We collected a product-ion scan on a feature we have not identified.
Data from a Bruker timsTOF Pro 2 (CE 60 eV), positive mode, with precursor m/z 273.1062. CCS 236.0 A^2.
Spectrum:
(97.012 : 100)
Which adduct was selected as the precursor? [M+H]+
Determine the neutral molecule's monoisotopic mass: 272.0983
Proposed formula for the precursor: C15H17N2OS+
Annotate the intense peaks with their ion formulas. 97.012 C5H5S+
Composition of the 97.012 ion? C5H5S+
What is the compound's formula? C15H16N2OS
Anyone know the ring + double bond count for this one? 9
Resolved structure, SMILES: O=C(NC1CC1)c1ccc(NCc2cccs2)cc1
